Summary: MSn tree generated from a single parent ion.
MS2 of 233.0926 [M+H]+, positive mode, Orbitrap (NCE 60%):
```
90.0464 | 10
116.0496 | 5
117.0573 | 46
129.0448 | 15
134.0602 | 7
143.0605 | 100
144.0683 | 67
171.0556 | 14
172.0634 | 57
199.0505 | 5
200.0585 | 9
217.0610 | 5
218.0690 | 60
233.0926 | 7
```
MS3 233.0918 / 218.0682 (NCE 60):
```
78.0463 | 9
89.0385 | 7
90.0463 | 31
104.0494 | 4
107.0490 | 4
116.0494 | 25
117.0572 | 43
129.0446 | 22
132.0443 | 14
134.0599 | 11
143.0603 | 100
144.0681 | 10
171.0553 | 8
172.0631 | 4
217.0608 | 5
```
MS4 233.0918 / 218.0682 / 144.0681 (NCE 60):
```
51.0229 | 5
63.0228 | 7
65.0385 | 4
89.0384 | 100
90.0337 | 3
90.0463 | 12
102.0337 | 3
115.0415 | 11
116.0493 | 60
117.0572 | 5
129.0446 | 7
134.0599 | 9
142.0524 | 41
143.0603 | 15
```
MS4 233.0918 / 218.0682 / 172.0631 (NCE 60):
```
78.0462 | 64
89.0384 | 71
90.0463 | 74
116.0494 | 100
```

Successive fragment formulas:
C12H13N2O3+, minus CH3 gives C11H10N2O3+, minus C2H2O3 gives C9H8N2+
C12H13N2O3+, minus CH3 gives C11H10N2O3+, minus CH2O2 gives C10H8N2O+
Identify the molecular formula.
C12H12N2O3
Identify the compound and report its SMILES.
COc1ccc(C)cc1-n1cnc(C(=O)O)c1
